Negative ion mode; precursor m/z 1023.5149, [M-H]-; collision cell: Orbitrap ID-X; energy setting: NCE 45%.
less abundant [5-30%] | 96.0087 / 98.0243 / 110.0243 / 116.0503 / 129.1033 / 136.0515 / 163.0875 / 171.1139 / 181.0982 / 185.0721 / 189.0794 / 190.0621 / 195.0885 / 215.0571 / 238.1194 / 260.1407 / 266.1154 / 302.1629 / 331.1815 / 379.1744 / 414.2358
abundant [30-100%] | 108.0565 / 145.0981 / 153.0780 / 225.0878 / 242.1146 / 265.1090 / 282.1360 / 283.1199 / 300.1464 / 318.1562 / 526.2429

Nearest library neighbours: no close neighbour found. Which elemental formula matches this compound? C50H68N14O10. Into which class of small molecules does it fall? Organic acids and derivatives > Carboxylic acids and derivatives > Amino acids, peptides, and analogues. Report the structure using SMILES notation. CCCCC(NC(C)=O)C(=O)NC1CC(=O)NCCCCC(C(=O)O)NC(=O)C(Cc2c[nH]c3ccccc23)NC(=O)C(CCCN=C(N)N)NC(=O)C(Cc2ccccc2)NC(=O)C(Cc2cnc[nH]2)NC1=O. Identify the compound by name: Bremelanotide.
